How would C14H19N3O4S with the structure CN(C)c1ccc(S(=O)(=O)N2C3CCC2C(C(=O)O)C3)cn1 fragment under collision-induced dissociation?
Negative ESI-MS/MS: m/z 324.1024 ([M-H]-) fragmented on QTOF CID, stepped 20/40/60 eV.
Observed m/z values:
121.077 8 C7H9N2-
185.037 8
200.050 13 C7H10N3O2S-
226.066 42 C9H12N3O2S-
280.113 20 C13H18N3O2S-
324.103 100 C14H18N3O4S-
Collision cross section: 175.6
